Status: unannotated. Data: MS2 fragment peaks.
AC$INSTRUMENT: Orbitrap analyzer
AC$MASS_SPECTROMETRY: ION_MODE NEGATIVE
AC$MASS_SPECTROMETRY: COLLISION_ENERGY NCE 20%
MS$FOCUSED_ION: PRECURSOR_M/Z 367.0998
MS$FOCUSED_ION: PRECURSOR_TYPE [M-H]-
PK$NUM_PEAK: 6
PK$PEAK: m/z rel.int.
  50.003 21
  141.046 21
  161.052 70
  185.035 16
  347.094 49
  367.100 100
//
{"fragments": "347.094 C19H12FN4O2-, 161.052 C9H6FN2-, 50.003 C3N-", "neutral_losses": "FH (hydrogen fluoride) to 347.094", "formula": "C19H14F2N4O2", "smiles": "C=CC(=O)Nc1cc(NC(=O)c2cnn(-c3ccccc3F)c2)ccc1F"}
